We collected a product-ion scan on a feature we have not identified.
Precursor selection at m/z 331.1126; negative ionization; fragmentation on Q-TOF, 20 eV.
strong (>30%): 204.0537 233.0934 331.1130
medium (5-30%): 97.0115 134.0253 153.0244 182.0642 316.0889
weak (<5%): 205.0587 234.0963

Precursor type [M-H]-; M(neutral) = 331.1126 + 1.0073 = 332.1199 Da.
10 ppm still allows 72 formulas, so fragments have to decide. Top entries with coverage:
C10H20N8OS2 -0.8 ppm, 100%
C17H20N2O3S +1.2 ppm, 100%
C14H21FN2O4S -2.2 ppm, 100%
C12H15F3N6O2 -3.0 ppm, 100%
No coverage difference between C17H20N2O3S and C10H20N8OS2 was observed; formula = C17H20N2O3S (+1.2 ppm, RDBE 9).
What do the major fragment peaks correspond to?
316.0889 C16H16N2O3S-, loss of a methyl radical (CH3)
233.0934 C12H13N2O3-, loss of C5H6S
204.0537 C10H8N2O3-, loss of C7H11S
182.0642 C9H12NOS-, loss of C8H7NO2
153.0244 C7H7NOS-, loss of C10H12NO2
134.0253 C7H4NO2-, loss of C10H15NOS
97.0115 C5H5S-, loss of C12H14N2O3
Substructures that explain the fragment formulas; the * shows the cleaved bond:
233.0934 *C(=O)N(CC)CC(=O)Nc1ccc(OC)cc1
204.0537 *C(=O)N(*)CC(=O)Nc1ccc(OC)cc1
182.0642 *CN(CC)C(=O)c1ccc(C)s1
134.0253 *Oc1ccc(NC(*)=O)cc1
Correct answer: CCN(CC(=O)Nc1ccc(OC)cc1)C(=O)c1ccc(C)s1 with formula C17H20N2O3S
